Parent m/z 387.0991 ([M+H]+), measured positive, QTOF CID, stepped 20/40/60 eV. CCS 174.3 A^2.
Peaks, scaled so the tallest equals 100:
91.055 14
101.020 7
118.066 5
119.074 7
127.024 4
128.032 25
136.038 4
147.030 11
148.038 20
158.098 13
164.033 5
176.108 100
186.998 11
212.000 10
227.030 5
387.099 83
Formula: C17H17F3N2O3S
Smiles: c1(C2COC(C)CN2S(=O)(=O)c2cccnc2C(F)(F)F)ccccc1
Name: 2-methyl-5-phenyl-4-{[2-(trifluoromethyl)pyridin-3-yl]sulfonyl}morpholine
